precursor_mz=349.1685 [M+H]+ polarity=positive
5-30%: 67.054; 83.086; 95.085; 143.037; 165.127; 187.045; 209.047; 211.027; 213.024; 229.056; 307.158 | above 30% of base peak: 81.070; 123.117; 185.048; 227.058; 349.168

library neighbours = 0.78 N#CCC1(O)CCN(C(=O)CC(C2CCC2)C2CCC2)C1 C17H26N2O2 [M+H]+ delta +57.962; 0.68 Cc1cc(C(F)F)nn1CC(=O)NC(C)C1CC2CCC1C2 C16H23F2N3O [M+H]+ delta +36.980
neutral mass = 348.1605
candidate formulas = C14H28ClF3N2S (-0.5 ppm), C10H27ClFN6O2P (+1.9 ppm), C19H25ClN2O2 (+2.2 ppm), C10H21FN10OS (+2.2 ppm), C12H22ClFN8O (+6.6 ppm); 59 CHNOPSFCl formulas within 10 ppm
formula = C19H25ClN2O2
precursor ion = C19H26ClN2O2+
smiles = CC(=O)Nc1cc(NC(=O)CC(C2CCC2)C2CCC2)ccc1Cl
instrument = Bruker timsTOF Pro 2
collision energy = 20 eV
ccs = 187.9
